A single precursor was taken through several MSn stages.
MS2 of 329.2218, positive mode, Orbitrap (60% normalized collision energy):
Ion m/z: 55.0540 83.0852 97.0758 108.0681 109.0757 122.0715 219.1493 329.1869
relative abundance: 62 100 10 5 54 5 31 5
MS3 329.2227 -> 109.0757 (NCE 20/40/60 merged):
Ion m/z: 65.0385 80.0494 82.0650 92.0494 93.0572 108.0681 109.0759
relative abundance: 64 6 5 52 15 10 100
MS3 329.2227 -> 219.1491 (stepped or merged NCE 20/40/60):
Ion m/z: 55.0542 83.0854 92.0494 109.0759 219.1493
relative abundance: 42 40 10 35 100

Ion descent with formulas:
C20H29N2O2+ -(C14H20O2)-> C6H9N2+
C20H29N2O2+ -(C7H10O)-> C13H19N2O+
Precursor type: [M+H]+. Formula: C20H28N2O2. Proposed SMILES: O=C(Nc1ccc(NC(=O)C2CCCCC2)cc1)C1CCCCC1.
